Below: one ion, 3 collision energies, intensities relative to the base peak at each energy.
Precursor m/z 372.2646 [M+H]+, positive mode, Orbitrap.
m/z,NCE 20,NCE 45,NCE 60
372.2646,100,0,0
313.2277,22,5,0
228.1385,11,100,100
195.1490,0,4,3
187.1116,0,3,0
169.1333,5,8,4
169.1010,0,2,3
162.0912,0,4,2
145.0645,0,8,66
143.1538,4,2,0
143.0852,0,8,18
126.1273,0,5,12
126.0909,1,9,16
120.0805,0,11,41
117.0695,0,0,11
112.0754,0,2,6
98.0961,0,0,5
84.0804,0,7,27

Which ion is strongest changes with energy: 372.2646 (C22H34N3O2+) at the low end, 228.1385 (C15H18NO+) at the high end.
What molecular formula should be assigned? C22H33N3O2
Structure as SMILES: CC(=O)NC(CC(=O)N1CCCC1CN1CCCCC1)c1ccc(C)cc1
